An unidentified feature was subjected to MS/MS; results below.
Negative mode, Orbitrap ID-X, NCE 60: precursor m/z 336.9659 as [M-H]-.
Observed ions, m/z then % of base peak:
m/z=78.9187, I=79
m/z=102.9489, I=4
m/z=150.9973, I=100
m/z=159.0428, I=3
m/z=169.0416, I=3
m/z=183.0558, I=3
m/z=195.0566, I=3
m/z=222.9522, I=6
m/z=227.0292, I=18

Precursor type [M-H]-; M(neutral) = 336.9659 + 1.0073 = 337.9732 Da.
Allowing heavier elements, C13H11BrN2O2S fits at +2.1 ppm (RDBE 9).
Taking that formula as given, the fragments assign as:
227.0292 C12H7N2OS-, loss of CH3BrO
150.9973 C6H3N2OS-, loss of C7H7BrO
78.9187 Br-, loss of C13H10N2O2S; bromide
Output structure O=C(Nc1nc2c(s1)COCC2)c1ccccc1Br, formula C13H11BrN2O2S.
